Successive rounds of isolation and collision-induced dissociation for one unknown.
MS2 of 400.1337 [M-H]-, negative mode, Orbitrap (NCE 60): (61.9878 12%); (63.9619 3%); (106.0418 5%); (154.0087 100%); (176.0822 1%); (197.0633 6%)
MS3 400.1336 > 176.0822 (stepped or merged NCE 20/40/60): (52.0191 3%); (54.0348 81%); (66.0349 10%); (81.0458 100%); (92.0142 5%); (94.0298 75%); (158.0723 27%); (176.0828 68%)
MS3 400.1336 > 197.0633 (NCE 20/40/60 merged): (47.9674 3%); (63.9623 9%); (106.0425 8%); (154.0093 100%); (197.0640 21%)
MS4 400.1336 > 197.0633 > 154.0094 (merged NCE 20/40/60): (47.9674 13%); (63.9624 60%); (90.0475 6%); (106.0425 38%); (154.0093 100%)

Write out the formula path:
C20H22N3O4S- -(C11H12O3S)-> C9H10N3O-
C20H22N3O4S- -(C10H9N3O2)-> C10H13O2S- -(C3H7)-> C7H6O2S-
FORMULA	C20H23N3O4S
SMILES	CC(C)S(=O)(=O)c1ccc(CC(=O)NCc2ccc(-c3ccnn3C)o2)cc1
